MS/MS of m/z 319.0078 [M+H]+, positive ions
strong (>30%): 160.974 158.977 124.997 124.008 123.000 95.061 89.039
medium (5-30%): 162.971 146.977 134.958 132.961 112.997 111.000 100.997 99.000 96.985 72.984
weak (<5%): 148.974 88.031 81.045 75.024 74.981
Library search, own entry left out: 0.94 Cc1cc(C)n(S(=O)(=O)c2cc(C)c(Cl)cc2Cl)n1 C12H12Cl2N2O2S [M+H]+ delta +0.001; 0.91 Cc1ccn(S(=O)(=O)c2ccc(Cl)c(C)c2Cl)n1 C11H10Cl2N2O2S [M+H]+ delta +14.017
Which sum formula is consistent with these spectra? C12H12Cl2N2O2S
Predicted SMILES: c1cnc(CC)n1S(=O)(=O)c1ccc(Cl)c(C)c1Cl
MS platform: Bruker timsTOF Pro 2
CE: 60 eV
Collision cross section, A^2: 161.8
